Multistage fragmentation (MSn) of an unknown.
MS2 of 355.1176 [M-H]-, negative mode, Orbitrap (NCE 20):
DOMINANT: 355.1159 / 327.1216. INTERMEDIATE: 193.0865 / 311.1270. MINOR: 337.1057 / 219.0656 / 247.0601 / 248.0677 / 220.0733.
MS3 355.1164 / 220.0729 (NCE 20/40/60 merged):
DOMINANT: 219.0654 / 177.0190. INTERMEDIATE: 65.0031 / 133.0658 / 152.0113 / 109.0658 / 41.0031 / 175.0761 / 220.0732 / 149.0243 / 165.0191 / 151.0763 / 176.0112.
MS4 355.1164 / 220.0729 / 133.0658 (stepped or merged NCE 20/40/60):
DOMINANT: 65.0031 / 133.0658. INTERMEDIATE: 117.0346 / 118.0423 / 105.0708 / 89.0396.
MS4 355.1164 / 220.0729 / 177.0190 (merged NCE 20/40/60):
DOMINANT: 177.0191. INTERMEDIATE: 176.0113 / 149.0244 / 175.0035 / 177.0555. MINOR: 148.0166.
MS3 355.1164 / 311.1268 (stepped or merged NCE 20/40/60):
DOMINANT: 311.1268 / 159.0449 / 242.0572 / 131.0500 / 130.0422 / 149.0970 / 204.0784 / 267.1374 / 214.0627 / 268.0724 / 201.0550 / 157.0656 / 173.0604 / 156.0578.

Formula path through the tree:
C20H19O6-, minus C8H7O2 gives C12H12O4-, minus C3H3O3 gives C9H9O-
C20H19O6-, minus C8H7O2 gives C12H12O4-, minus C3H7 gives C9H5O4-
C20H19O6-, minus CO2 gives C19H19O4-
- Empirical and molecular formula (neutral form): C20H20O6
- Name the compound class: Flavonoids / Flavans
- Structure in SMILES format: CC(C)=CCc1c(O)cc(O)c2c1OC(c1ccc(O)cc1)C(O)C2=O
- Name: (2S,3S)-3,5,7-Trihydroxy-2-(4-hydroxyphenyl)-8-(3-methylbut-2-enyl)-2,3-dihydrochromen-4-one
